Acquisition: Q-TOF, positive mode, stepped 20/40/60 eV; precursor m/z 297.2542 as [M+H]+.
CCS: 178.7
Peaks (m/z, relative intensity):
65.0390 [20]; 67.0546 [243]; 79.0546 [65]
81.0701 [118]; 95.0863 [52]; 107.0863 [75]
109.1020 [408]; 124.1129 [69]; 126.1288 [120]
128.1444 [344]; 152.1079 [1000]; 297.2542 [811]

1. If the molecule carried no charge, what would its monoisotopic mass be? 296.2464
2. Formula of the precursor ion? C17H33N2O2+
3. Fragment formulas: 152.1079 C9H14NO+, 128.1444 C8H18N+, 126.1288 C8H16N+, 124.1129 C8H14N+, 109.1020 C8H13+, 107.0863 C8H11+, 81.0701 C6H9+, 67.0546 C5H7+
4. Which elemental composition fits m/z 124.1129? C8H14N+
5. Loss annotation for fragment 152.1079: C8H19NO
6. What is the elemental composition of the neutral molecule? C17H32N2O2
7. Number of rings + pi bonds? 3
8. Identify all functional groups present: alcohol; urea; pyrrolidine
9. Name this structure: N-[4-hydroxy-2-(2-methylpropyl)butyl]-octahydro-1H-indole-1-carboxamide
10. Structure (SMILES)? CC(C)CC(CCO)CNC(=O)N1CCC2CCCCC21
